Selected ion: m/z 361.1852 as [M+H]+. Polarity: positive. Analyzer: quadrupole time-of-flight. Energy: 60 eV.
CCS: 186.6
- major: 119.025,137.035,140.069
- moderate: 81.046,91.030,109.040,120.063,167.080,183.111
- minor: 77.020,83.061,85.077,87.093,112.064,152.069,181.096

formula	C16H23F3N4O2
groups	tertiary amine, urea, pyridine, piperazine, trifluoromethyl
smiles	CC(C)Oc1ncccc1NC(=O)N1CCN(C(C)C(F)(F)F)CC1
